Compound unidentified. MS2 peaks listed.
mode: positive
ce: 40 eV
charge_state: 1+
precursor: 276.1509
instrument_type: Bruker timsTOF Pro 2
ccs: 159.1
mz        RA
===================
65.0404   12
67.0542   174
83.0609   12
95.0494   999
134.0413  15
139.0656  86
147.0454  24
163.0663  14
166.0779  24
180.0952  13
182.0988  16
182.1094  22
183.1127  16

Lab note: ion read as [M+H-CH3OH]+, so M = 276.1509 + 31.0189 = 307.1698 Da.
Accurate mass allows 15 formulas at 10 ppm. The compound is C16H22FN3O2 (+0.8 ppm, 7 rings plus double bonds).
Fragment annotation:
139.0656 C7H8FN2+, loss of C8H11NO
95.0494 C6H7O+, loss of C9H12FN3
67.0542 C5H7+, loss of C10H12FN3O
Observed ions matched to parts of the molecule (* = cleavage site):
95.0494 *C(=O)C1(*)CCCC1
67.0542 *C1(*)CCCC1
Annotation: COC1(C(=O)N2CCN(c3ccc(F)cn3)CC2)CCCC1, C16H22FN3O2
